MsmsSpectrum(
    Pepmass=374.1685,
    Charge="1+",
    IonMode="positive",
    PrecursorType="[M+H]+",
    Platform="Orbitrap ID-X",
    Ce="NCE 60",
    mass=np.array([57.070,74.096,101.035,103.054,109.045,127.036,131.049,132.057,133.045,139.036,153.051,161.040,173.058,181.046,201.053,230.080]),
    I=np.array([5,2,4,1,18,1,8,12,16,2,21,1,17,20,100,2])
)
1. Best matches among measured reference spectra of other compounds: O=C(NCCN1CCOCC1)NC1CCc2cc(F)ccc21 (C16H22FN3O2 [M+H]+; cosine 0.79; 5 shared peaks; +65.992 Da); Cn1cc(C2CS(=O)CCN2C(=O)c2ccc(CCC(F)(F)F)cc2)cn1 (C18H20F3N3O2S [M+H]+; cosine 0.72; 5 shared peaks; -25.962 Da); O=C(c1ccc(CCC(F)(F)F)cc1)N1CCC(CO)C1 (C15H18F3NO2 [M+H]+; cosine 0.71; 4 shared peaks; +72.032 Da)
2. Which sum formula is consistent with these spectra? C17H22F3N3O3
3. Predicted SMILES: c1ccc2c(c1)CC(NCC(=O)NC(=O)NC(C)(C)C)C(C(F)(F)F)O2
